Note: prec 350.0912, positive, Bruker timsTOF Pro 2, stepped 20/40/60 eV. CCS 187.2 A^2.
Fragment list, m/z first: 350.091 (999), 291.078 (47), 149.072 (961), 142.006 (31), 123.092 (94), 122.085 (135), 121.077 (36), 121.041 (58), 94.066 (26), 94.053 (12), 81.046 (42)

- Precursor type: [M+H]+
- Formula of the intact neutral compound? C16H16ClN3O4
- Which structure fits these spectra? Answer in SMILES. O=C(O)COc1ccc(NC(=O)c2cnn3c2CCCC3)cc1Cl
